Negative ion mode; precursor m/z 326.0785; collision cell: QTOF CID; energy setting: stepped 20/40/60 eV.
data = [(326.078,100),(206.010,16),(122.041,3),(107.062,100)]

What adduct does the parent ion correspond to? [M-H]-
Possible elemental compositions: C14H15F2N3O2S (+1.4 ppm), C9H10F5N7O (-2.8 ppm), C11H13F4N3O4 (+4.8 ppm), C17H14FN3OS (+4.9 ppm), C16H13F4NO2 (-7.5 ppm); 68 CHNOPSFCl formulas within 10 ppm
Formula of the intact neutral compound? C14H15F2N3O2S
Key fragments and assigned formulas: 206.010 C7H6F2NO2S-, 107.062 C6H7N2-
What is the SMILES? Cc1nccnc1CCNS(=O)(=O)c1ccc(C(F)F)cc1
